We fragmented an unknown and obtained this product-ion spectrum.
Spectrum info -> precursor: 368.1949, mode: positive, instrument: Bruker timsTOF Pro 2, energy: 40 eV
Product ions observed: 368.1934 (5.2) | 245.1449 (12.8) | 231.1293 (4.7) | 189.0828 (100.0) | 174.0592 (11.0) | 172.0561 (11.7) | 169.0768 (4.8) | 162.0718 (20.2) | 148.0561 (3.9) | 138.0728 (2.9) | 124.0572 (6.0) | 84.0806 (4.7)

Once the [M+H]+ adduct is accounted for, M = 368.1949 - 1.0073 = 367.1876 Da.
Mass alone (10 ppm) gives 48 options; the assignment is C19H24F3N3O, error +1.3 ppm, RDBE 8.
Interpreting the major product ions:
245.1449 C15H18FN2+, loss of C4H7F2NO
189.0828 C11H10FN2+, loss of C8H15F2NO
174.0592 C10H7FN2+, loss of C9H18F2NO
172.0561 C11H7FN+, loss of C8H18F2N2O
124.0572 C4H8F2NO+, loss of C15H17FN2
Assign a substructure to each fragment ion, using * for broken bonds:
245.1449 *Cc1cnn(-c2ccc(F)cc2)c1CC(C)(C)C*
189.0828 *Cc1cnn(-c2ccc(F)cc2)c1C*
124.0572 *N(*)CCOCC(F)F
Everything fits CC1(C)Cc2c(cnn2-c2ccc(F)cc2)CN(CCOCC(F)F)C1, a C19H24F3N3O molecule.
